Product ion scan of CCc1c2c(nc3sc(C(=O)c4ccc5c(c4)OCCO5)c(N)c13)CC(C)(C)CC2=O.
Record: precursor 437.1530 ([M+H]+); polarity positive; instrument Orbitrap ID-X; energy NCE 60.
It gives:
strong (>30%): 163.0387 [C9H7O3+] 301.1010
medium (5-30%): 163.0748 189.0481 [C10H9N2S+] 217.0431 [C11H9N2OS+] 245.0379 [C12H9N2O2S+] 255.0951 [C15H15N2S+] 273.1058 [C15H17N2OS+] 381.1280 [C21H21N2O3S+] 437.1542 [C24H25N2O4S+]
weak (<5%): 79.0209 246.0947 258.0826 [C14H14N2OS+] 283.0905 [C16H15N2OS+] 307.0542 [C17H11N2O2S+] 325.0646 [C17H13N2O3S+] 353.0947 [C19H17N2O3S+] 353.1333 [C20H21N2O2S+] 363.1167 [C21H19N2O2S+] 421.1232 [C23H21N2O4S+]
